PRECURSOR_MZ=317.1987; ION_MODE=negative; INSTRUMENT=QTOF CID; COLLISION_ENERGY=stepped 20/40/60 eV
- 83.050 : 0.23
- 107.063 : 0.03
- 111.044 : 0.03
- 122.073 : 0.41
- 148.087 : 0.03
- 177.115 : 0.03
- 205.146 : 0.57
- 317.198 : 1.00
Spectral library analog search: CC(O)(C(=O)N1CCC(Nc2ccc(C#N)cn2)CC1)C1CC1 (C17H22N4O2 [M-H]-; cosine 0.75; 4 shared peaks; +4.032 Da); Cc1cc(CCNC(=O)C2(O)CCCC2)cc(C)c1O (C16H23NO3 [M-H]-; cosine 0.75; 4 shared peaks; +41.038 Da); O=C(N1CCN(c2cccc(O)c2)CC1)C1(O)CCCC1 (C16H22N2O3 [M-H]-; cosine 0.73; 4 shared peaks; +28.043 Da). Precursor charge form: [M-H]-. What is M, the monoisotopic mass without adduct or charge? 318.2056. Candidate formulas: C17H26N4O2 (+1.3 ppm), C14H27FN4O3 (-2.3 ppm), C17H34OS2 (+2.7 ppm), C15H25F3N4 (+8.9 ppm), C14H30N4O2S (-9.3 ppm); 14 CHNOPSFCl formulas within 10 ppm. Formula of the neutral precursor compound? C17H26N4O2. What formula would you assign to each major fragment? 205.146 C11H17N4-; 122.073 C6H8N3-; 83.050 C5H7O-. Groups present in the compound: amide, alcohol, piperidine, pyrimidine. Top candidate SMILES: Cc1cc(N2CCC(NC(=O)C(C)(O)C3CC3)CC2)nc(C)n1.
